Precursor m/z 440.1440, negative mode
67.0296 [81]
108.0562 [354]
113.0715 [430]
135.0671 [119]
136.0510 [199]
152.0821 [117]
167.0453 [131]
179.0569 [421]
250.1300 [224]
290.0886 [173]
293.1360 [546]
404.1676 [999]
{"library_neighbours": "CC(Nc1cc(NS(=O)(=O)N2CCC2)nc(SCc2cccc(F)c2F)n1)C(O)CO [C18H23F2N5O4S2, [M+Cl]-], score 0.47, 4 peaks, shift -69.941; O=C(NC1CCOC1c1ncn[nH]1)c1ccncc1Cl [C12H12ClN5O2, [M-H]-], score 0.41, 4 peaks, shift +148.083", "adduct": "[M+Cl]-", "formula": "C17H23N7O5", "neutral_losses": "ClH (hydrogen chloride) to 404.1676", "class": "Organic acids and derivatives > Carboxylic acids and derivatives > Amino acids, peptides, and analogues", "smiles": "CN1C(=O)CC(C(=O)NC(Cc2cnc[nH]2)C(=O)N2CCCC2C(N)=O)NC1=O", "name": "Taltirelin", "instrument": "Orbitrap ID-X, MSn scans merged into one pseudo-MS2", "collision_energy": "merged NCE 15/20/40/60"}
